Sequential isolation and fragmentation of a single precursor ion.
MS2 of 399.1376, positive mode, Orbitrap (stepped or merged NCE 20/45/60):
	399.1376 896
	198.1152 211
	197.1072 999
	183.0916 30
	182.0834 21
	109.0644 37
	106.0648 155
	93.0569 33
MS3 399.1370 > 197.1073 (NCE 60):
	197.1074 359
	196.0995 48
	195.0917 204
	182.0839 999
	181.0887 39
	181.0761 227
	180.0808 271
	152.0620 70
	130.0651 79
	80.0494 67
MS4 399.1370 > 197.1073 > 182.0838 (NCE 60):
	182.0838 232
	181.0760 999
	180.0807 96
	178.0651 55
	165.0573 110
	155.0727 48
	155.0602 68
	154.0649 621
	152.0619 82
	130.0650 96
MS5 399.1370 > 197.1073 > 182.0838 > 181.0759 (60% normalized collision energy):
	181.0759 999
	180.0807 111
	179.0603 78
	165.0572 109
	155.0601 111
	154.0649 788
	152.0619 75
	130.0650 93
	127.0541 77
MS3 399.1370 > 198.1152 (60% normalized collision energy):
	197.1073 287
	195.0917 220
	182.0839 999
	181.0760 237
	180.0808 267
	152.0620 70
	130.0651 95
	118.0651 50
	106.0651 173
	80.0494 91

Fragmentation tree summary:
C21H23N2O4S+ -(C8H10O4S)-> C13H13N2+ -(CH3)-> C12H10N2+ -(H)-> C12H9N2+
{"adduct": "[M+H]+", "formula": "C21H22N2O4S", "smiles": "COc1ccc(OC)c(S(=O)(=O)Nc2cccc(CCc3ccccn3)c2)c1"}
